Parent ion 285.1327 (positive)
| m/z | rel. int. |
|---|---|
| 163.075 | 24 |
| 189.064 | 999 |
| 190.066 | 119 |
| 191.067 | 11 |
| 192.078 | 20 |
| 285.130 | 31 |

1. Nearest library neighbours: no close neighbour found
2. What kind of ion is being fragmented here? [M+Na]+
3. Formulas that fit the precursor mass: C13H18N4O2 (+1.9 ppm), C11H23N2O3P (-4.4 ppm), C8H18F4N4O (+6.9 ppm), C12H22O6 (+7.0 ppm); 8 CHNOPSFCl formulas within 10 ppm
4. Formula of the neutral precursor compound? C13H18N4O2
5. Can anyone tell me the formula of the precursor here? C13H18N4NaO2+
6. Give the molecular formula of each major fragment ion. 189.064 C8H10N2NaO2+
7. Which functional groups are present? amide; pyrazole
8. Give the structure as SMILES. Cc1cc(C)n(C(C)CC(=O)Nc2cc(C)on2)n1
9. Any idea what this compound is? 3-(3,5-dimethyl-1H-pyrazol-1-yl)-N-(5-methyl-1,2-oxazol-3-yl)butanamide
10. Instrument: Bruker timsTOF Pro 2
11. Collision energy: 20 eV
12. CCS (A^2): 170.4
